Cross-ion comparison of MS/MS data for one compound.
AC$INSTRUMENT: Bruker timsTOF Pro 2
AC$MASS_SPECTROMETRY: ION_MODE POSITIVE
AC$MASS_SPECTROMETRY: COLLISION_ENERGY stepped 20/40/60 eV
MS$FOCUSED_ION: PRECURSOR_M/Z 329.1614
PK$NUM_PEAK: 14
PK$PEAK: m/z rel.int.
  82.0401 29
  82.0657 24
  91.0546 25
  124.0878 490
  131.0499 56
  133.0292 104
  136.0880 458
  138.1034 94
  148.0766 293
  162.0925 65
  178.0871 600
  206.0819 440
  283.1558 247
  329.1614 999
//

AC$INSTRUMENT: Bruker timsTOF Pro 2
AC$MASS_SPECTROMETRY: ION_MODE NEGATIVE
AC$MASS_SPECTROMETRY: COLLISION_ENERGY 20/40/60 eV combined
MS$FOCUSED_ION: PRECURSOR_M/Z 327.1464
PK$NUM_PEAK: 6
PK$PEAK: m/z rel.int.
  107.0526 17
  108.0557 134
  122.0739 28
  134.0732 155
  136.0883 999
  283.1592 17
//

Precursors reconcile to 328.1541 from 329.1614 as [M+H]+; 328.1537 from 327.1464 as [M-H]-.
{"formula": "C17H20N4O3", "fragments": "from the [M-H]- precursor, 136.0883 C7H10N3-, 134.0732 C7H8N3-, 108.0557 C5H6N3-", "smiles": "O1CCN(Cc2nnc3n2CCCC3)C(C(=O)O)c2ccccc21"}
